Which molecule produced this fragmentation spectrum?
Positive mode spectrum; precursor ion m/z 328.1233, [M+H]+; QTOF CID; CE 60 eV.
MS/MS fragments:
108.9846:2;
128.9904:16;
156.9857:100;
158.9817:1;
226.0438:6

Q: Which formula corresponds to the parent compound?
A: C15H19ClFN3O2
Q: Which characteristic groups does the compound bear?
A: amide, tertiary amine, benzene ring, piperazine, aryl fluoride, aryl chloride
Q: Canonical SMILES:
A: C(N)(=O)C(C)(C)N1CCN(C(=O)c2c(F)cccc2Cl)CC1
